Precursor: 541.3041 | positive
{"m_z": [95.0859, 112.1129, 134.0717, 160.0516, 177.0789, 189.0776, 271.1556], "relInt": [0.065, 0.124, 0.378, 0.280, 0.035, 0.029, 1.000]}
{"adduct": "[2M+H]+", "formula": "C15H18N4O", "fragments": "271.1556 C15H19N4O+; 160.0516 C8H6N3O+; 134.0717 C7H8N3+; 112.1129 C7H14N+; 95.0859 C7H11+", "smiles": "CC1CC1C1CC1NC(=O)Nc1cnn2ccccc12", "instrument": "Bruker timsTOF Pro 2", "collision_energy": "40 eV", "ccs": "242.0"}
